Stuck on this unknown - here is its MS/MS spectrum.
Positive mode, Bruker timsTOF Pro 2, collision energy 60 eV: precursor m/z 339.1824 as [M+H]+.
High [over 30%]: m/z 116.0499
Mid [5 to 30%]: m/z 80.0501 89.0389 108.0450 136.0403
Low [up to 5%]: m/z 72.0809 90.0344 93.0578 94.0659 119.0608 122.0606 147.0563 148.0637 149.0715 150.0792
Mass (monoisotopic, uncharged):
338.1743
Formula, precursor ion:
C19H23N4O2+
MS2 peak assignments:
136.0403 C7H6NO2+; 116.0499 C8H6N+; 89.0389 C7H5+
Fragment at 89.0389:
C7H5+
Going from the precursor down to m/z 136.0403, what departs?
C12H17N3
Provide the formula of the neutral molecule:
C19H22N4O2
Unsaturation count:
11
Substructures:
amide, tertiary amine, nitrile, benzene ring, pyridine
Structure, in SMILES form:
Cc1ccc(C(=O)N(CCN(C)C)Cc2cccc(C#N)c2)c(=O)[nH]1
